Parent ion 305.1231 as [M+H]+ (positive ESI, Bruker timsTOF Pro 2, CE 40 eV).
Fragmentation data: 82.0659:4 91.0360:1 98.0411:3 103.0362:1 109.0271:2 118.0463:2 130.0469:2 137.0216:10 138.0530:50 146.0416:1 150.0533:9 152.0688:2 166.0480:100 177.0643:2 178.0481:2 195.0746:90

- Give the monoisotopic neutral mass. 304.1147
- List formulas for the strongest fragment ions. 195.0746 C7H10F3N2O+, 166.0480 C6H7F3NO+, 138.0530 C5H7F3N+
- What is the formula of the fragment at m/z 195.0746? C7H10F3N2O+
- Deduce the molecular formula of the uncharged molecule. C12H15F3N4O2
- Unsaturation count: 6
- What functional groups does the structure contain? amide; tertiary amine; pyrrolidine; trifluoromethyl
- SMILES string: NC(=O)C1CN(Cc2noc(C3CC3)n2)CC1C(F)(F)F
